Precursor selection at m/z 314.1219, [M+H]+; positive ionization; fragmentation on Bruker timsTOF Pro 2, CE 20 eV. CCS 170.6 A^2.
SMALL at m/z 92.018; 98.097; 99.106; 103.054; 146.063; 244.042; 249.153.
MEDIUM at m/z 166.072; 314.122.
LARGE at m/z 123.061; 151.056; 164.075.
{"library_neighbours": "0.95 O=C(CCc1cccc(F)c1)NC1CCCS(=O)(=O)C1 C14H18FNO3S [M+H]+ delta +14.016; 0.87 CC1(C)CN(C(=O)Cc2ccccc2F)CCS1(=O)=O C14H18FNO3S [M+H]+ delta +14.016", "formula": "C15H20FNO3S", "precursor_ion": "C15H21FNO3S+", "fragments": "164.075 C6H14NO2S+; 151.056 C9H8FO+; 123.061 C8H8F+", "smiles": "CC1(C)CN(C(=O)CCc2cccc(F)c2)CCS1(=O)=O"}
